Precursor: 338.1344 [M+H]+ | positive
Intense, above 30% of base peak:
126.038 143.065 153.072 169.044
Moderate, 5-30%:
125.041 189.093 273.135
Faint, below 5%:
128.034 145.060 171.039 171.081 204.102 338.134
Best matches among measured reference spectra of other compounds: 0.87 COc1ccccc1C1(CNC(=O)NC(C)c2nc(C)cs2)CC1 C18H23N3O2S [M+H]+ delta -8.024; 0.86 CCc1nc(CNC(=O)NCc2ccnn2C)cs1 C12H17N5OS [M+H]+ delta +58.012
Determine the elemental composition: C16H20FN3O2S
Annotate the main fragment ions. 153.072 C9H10FO+, 125.041 C7H6FO+
Substructure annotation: urea; benzene ring; thiazole; aryl fluoride
Give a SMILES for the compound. c1nc(CNC(=O)NCc2ccc(OCC)c(F)c2)sc1CC
Molecule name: 1-[(4-ethoxy-3-fluorophenyl)methyl]-3-[(5-ethyl-1,3-thiazol-2-yl)methyl]urea
Instrument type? Bruker timsTOF Pro 2
Collision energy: 20 eV
Collision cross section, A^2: 183.3
